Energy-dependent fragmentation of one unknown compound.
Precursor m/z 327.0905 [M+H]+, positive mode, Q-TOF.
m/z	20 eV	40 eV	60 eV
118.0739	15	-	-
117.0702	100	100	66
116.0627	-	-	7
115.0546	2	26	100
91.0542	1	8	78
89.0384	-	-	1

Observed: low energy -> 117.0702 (C9H9+) base peak; high energy -> 115.0546 (C9H7+) base peak.
Formula	C16H14N4O2S
Smiles	O=C(Cc1csc(-c2nnc[nH]2)n1)OCC=Cc1ccccc1
